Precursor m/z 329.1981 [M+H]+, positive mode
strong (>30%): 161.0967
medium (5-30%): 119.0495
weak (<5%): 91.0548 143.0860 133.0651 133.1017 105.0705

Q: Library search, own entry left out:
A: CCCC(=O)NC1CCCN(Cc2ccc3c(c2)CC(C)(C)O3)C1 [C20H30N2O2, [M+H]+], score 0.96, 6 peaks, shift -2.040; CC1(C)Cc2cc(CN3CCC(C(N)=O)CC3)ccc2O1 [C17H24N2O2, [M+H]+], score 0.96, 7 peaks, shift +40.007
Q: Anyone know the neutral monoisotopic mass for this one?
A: 328.1899
Q: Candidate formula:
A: C18H24N4O2
Q: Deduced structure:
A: CC1(C)Cc2cc(CN3CCC(O)(Cn4ccnn4)C3)ccc2O1
Q: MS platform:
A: Bruker timsTOF Pro 2
Q: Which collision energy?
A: 40 eV
Q: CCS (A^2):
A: 183.0
